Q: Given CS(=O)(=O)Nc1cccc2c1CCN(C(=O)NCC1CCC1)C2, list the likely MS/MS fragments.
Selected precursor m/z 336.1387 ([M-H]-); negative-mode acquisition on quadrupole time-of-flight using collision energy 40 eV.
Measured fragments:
{"mzs": [63.9633, 76.9708, 78.9868, 145.0774, 146.0849, 147.0928, 210.0472, 225.0710],
 "intensities": [2, 2, 21, 3, 5, 10, 3, 100]}
Ion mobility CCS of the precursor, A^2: 188.4
